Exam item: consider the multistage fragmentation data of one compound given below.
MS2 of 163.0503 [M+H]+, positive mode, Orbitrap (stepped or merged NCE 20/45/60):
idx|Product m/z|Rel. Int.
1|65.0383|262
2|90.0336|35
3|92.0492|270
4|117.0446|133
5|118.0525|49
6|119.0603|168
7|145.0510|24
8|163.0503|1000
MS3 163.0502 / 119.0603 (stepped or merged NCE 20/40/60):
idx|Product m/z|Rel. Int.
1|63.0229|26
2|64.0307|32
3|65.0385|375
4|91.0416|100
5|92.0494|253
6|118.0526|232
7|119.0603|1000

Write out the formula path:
C8H7N2O2+, minus CO2 gives C7H7N2+
1. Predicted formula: C8H6N2O2
2. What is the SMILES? C(=O)(O)c1ccc2nc[nH]c2c1
